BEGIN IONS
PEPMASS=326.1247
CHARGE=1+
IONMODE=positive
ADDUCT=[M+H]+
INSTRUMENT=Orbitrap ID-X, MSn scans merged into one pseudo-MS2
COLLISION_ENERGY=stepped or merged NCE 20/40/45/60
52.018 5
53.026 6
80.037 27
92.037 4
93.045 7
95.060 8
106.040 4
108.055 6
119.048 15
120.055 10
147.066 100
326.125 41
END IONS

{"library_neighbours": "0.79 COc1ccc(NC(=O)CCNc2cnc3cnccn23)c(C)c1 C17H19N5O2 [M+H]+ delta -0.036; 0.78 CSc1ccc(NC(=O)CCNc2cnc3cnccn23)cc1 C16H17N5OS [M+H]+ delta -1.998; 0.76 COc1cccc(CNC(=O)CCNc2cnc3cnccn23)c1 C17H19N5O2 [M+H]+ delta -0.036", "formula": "C16H15N5O3", "name": "N-(2H-1,3-BENZODIOXOL-5-YL)-3-({IMIDAZO[1,2-A]PYRAZIN-3-YL}AMINO)PROPANAMIDE", "smiles": "O=C(CCNc1cnc2cnccn12)Nc1ccc2c(c1)OCO2"}
